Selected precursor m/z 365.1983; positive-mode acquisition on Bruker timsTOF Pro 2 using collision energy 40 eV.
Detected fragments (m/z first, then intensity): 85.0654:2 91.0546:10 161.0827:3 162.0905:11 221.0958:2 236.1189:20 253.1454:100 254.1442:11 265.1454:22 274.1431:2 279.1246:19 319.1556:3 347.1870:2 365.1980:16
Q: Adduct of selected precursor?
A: [M+H]+
Q: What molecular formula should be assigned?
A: C21H24N4O2
Q: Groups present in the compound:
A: amide; benzene ring; pyrimidine
Q: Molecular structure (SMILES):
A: Cc1c(C)n(Cc2ccccc2)c2ncnc(NC(=O)C3CCCOC3)c12
